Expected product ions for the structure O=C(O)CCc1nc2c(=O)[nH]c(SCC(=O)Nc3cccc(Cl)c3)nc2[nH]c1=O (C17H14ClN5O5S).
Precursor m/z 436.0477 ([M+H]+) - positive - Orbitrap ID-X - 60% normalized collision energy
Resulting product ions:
peak 176.0452 I=9 [C8H6N3O2+]; peak 178.0066 I=6; peak 194.0557 I=16; peak 196.0172 I=8; peak 204.0401 I=10 [C9H6N3O3+]; peak 206.0016 I=15 [C8H4N3O2S+]; peak 221.0126 I=7 [C8H5N4O2S+]; peak 224.0121 I=52; peak 233.9966 I=100 [C9H4N3O3S+]; peak 235.0281 I=10 [C9H7N4O2S+]; peak 252.0070 I=8; peak 263.0231 I=7 [C10H7N4O3S+]
